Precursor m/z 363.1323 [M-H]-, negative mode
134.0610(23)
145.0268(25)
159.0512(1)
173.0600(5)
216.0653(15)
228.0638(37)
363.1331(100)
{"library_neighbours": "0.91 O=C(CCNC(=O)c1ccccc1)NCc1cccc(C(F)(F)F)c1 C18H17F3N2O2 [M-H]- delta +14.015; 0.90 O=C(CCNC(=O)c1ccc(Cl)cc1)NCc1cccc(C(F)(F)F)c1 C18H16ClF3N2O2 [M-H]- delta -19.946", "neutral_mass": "364.1399", "candidate_formulas": "C19H19F3N2O2 (-0.8 ppm), C10H26Cl2N6O4 (+0.9 ppm), C16H28O5S2 (+4.8 ppm), C11H18F2N8O4 (-6.4 ppm); 92 CHNOPSFCl formulas within 10 ppm", "formula": "C19H19F3N2O2", "fragments": "228.0638 C11H9F3NO-; 145.0268 C7H4F3-; 134.0610 C8H8NO-", "smiles": "c1(C(=O)NCCC(=O)NCc2cccc(C(F)(F)F)c2)cccc(C)c1", "instrument": "Bruker timsTOF Pro 2", "collision_energy": "20/40/60 eV combined", "ccs": "190.1"}
